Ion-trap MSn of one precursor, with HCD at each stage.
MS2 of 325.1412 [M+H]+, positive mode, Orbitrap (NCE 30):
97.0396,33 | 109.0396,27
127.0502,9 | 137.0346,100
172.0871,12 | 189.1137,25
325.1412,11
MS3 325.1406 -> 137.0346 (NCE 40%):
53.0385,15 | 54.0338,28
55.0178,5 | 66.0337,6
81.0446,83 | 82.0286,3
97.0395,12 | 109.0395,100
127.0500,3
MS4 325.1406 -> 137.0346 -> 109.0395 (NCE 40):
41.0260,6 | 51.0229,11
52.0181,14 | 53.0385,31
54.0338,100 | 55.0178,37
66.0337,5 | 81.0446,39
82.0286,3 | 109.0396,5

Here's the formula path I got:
C16H17N6O2+ -(C10H12N4)-> C6H5N2O2+ -(CO)-> C5H5N2O+
What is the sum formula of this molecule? C16H16N6O2. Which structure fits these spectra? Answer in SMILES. Cn1nccc1-c1cncc(CNC(=O)Cn2ncccc2=O)c1.
